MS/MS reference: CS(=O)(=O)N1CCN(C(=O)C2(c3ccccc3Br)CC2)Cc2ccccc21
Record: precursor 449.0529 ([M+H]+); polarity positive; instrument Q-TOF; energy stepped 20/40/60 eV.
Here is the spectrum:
strong (>30%): 116.0626 [C9H8+] 194.9807 [C9H8Br+] 222.9757 [C10H8BrO+] 449.0535 [C20H22BrN2O3S+]
medium (5-30%): 115.0546 [C9H7+]
Ion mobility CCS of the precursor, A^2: 184.4
